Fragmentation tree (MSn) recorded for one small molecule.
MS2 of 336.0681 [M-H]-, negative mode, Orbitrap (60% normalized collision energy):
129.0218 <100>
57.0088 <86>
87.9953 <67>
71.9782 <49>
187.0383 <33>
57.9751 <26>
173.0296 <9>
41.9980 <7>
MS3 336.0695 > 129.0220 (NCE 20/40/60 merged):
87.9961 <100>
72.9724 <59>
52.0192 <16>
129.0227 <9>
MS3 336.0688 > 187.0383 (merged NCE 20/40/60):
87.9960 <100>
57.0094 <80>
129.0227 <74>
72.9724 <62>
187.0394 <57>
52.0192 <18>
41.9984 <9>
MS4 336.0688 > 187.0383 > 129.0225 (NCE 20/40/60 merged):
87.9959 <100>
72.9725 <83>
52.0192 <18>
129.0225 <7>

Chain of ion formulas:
C14H15ClN5OS- -(C9H9N3OS)-> C5H6ClN2-
C14H15ClN5OS- -(C8H7NS)-> C6H8ClN4O- -(CH2N2O)-> C5H6ClN2-
1. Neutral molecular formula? C14H16ClN5OS
2. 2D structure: Clc1c(C)nn(C)c1C(=O)NNC(=S)NCc1ccccc1
